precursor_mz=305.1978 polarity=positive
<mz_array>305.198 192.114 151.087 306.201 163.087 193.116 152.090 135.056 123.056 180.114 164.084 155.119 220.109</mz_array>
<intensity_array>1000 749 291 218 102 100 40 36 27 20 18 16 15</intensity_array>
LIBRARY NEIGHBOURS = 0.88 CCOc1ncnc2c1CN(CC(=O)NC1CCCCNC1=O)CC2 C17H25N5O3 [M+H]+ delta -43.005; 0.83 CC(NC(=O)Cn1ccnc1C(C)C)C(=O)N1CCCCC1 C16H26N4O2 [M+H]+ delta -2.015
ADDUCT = [M+H]+
FORMULA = C16H24N4O2
PRECURSOR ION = C16H25N4O2+
FRAGMENTS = 192.114 C10H14N3O+; 163.087 C9H11N2O+; 151.087 C8H11N2O+
GROUPS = amide; tertiary amine; pyrimidine
SMILES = CCOc1ncnc2c1CN(CC(=O)NC1CCCC1)CC2
NAME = N-cyclopentyl-2-{4-ethoxy-5H,6H,7H,8H-pyrido[4,3-d]pyrimidin-6-yl}acetamide
INSTRUMENT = Bruker timsTOF Pro 2
COLLISION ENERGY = 20 eV
CCS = 182.6
